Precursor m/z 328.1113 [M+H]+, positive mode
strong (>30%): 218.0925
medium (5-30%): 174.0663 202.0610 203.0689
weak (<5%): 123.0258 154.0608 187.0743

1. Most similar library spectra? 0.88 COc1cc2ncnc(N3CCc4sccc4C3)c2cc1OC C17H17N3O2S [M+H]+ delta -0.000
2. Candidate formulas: C17H17N3O2S (-0.4 ppm), C9H19ClFN7OS (-1.3 ppm), C14H21ClF3NS (+1.5 ppm), C10H14FN9OS (+4.3 ppm); 29 CHNOPSFCl formulas within 5 ppm
3. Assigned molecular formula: C17H17N3O2S
4. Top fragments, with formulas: 203.0689 C10H9N3O2+
5. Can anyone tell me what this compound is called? 6-methyl-4-(5-methyl-2-furyl)-N-phenyl-2-thioxo-1,2,3,4-tetrahydro-5-pyrimidinecarboxamide
6. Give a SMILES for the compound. c1ccccc1NC(=O)C1=C(C)NC(=S)NC1c1ccc(C)o1
7. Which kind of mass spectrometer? Orbitrap ID-X
8. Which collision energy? 60% (normalized)
